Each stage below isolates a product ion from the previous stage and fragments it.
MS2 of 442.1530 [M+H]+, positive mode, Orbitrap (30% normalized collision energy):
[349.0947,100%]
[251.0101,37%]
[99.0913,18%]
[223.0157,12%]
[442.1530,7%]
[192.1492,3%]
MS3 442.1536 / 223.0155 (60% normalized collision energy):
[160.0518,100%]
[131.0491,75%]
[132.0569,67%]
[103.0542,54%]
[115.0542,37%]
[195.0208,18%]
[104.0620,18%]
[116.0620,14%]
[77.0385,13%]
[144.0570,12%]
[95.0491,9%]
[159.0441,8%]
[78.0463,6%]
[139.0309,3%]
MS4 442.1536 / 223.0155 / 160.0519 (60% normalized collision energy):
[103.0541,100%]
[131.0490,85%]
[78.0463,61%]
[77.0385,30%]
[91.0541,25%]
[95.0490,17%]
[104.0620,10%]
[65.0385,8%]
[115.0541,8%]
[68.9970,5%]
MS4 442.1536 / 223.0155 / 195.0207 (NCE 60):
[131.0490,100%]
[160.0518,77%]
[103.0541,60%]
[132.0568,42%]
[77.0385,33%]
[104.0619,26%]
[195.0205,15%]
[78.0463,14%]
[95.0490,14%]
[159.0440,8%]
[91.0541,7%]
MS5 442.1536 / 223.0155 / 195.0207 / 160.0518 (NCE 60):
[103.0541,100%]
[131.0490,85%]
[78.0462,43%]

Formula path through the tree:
C23H25ClN3O4+, minus C12H17N3O gives C11H8ClO3+, minus CClO gives C10H8O2+
C23H25ClN3O4+, minus C12H17N3O gives C11H8ClO3+, minus CO gives C10H8ClO2+, minus Cl gives C10H8O2+
Q: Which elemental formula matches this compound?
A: C23H24ClN3O4
Q: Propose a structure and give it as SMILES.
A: Cc1c(CC(=O)N2CCN(CCc3ccccn3)CC2)c(=O)oc2cc(O)c(Cl)cc12
